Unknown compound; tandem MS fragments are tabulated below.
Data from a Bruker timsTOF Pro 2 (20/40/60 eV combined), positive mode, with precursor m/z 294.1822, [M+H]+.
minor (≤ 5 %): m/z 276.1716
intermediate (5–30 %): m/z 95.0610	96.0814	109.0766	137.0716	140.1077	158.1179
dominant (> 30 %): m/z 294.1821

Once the [M+H]+ adduct is accounted for, M = 294.1822 - 1.0073 = 293.1749 Da.
Candidate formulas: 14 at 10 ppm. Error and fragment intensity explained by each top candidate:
C8H23N9OS +1.0 ppm, 77%
C15H23N3O3 +3.3 ppm, 100%
C9H24N7O2P +6.9 ppm, 89%
C8H20FN9O2 +8.6 ppm, 89%
We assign C15H23N3O3, which fits the MS/MS peaks best (+3.3 ppm; RDBE = 6).
Product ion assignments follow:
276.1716 C15H22N3O2+, loss of water (H2O)
158.1179 C8H16NO2+, loss of C7H8N2O
140.1077 C8H14NO+, loss of C7H10N2O2
137.0716 C7H9N2O+, loss of C8H15NO2
109.0766 C6H9N2+, loss of C9H15NO3
96.0814 C6H10N+, loss of C9H14N2O3
95.0610 C5H7N2+, loss of C10H17NO3
Pieces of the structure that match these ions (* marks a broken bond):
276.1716 *C(=O)CCC1CCCN(C(=O)CCc2ccnn2C)C1
158.1179 *N1CCCC(CCC(=O)O)C1
137.0716 *C(=O)CCc1ccnn1C
109.0766 *CCc1ccnn1C
Top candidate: 3-{1-[3-(1-methyl-1H-pyrazol-5-yl)propanoyl]piperidin-3-yl}propanoic acid, C15H23N3O3, SMILES Cn1nccc1CCC(=O)N1CCCC(CCC(=O)O)C1
